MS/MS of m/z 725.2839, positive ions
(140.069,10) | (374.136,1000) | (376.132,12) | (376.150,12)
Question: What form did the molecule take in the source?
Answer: [2M+Na]+
Question: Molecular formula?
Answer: C21H21NO4
Question: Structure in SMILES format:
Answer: COC(=O)c1cc(CN(C)C(=O)Cc2ccc3ccccc3c2)oc1C
Question: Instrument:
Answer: Bruker timsTOF Pro 2
Question: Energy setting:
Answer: 60 eV
Question: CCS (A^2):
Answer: 248.3
